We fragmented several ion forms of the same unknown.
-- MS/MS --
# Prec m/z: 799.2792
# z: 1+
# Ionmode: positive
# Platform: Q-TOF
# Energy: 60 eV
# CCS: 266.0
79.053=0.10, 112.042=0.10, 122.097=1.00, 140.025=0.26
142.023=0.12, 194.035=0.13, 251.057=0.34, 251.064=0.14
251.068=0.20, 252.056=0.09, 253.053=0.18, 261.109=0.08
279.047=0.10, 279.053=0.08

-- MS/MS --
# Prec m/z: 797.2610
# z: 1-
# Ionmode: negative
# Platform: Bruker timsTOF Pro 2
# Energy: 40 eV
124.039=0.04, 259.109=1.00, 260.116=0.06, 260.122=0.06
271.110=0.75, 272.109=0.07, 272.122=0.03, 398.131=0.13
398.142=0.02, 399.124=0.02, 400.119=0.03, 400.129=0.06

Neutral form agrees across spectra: 399.1360 from 799.2792 as [2M+H]+; 399.1341 from 797.2610 as [2M-H]-.
1. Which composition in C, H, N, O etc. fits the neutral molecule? C21H22ClN3O3
2. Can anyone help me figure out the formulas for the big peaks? from the [2M+H]+ precursor, 279.053 C13H12ClN2O3+; 122.097 C8H12N+; 79.053 C6H7+
3. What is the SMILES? Cc1cccc(C)c1NC(=O)CNC(=O)C1CC(=O)N(c2ccc(Cl)cc2)C1
4. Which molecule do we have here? 2-{[1-(4-chlorophenyl)-5-oxopyrrolidin-3-yl]formamido}-N-(2,6-dimethylphenyl)acetamide
